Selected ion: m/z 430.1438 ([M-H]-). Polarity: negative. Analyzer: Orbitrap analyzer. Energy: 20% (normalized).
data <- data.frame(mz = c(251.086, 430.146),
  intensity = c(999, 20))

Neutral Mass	431.1515
Formula	C21H25N3O5S
Smiles	COc1cc(NC(=O)N2CC3CC2CC3NS(=O)(=O)c2ccccc2)cc(OC)c1
